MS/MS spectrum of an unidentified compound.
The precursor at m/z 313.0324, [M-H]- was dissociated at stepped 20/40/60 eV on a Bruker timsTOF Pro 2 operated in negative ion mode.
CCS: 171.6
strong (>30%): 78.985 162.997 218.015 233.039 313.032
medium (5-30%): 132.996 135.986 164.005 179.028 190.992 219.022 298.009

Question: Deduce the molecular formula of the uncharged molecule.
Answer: C12H14N2O4S2
Question: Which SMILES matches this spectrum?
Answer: COc1ccc2nc(NC(=O)CCS(C)(=O)=O)sc2c1
